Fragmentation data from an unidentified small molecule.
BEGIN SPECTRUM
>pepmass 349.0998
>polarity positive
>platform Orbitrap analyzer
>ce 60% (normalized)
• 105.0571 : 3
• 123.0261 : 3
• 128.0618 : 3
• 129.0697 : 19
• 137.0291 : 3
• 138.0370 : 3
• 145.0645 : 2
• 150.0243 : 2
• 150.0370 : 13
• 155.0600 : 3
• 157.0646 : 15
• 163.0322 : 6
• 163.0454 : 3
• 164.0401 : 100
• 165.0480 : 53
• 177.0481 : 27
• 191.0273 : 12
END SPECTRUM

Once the [M+H]+ adduct is accounted for, M = 349.0998 - 1.0073 = 348.0925 Da.
Candidates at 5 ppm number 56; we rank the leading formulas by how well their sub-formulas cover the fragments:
C10H14F2N8O2S -0.9 ppm, 100%
C11H18FN6O2PS -2.4 ppm, 100%
C20H16N2O2S -2.1 ppm, 99%
Tied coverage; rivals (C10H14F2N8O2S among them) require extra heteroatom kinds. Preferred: C20H16N2O2S, -2.1 ppm, RDBE 14.
With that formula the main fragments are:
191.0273 C9H7N2OS+, loss of C11H10O
177.0481 C9H9N2S+, loss of C11H8O2
165.0480 C8H9N2S+, loss of C12H8O2
164.0401 C8H8N2S+, loss of C12H9O2
157.0646 C11H9O+, loss of C9H8N2OS
150.0370 C8H8NS+, loss of C12H9NO2
129.0697 C10H9+, loss of C10H8N2O2S
Bond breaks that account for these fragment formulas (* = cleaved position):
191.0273 *C(=O)Nc1nc2ccc(C)cc2s1
165.0480 *Nc1nc2ccc(C)cc2s1
164.0401 *Nc1nc2ccc(C)cc2s1
157.0646 *COc1cccc2ccccc12
Conclusion: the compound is Cc1ccc2nc(NC(=O)COc3cccc4ccccc34)sc2c1, formula C20H16N2O2S.
